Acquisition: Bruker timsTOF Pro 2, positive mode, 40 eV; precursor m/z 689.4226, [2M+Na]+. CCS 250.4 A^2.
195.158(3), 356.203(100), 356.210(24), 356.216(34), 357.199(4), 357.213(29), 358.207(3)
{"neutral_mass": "333.2165", "formula": "C17H27N5O2", "precursor_ion": "C34H54N10NaO4+", "rdbe": "7", "smiles": "Cc1ccc(N2CCCC(NCCC(=O)N3CCOCC3)C2)nn1"}
